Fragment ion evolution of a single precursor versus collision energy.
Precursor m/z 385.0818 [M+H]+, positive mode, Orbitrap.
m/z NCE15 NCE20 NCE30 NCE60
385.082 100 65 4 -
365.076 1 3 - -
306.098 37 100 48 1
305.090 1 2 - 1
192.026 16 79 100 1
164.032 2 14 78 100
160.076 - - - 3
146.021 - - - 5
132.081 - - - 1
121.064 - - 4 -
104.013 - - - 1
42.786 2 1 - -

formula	C17H15F3N2O3S
smiles	CS(=O)(=O)c1ccc2c(c1)N(C(=O)c1ccc(C(F)(F)F)cn1)CCC2
